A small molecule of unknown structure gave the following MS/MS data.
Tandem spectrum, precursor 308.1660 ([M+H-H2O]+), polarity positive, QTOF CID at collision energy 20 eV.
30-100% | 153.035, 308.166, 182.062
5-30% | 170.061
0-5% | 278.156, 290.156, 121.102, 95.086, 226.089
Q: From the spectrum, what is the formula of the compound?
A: C17H24FNO4
Q: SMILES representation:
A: COc1ccc(F)cc1C(=O)NCC(C)(C)C1(O)CCOCC1
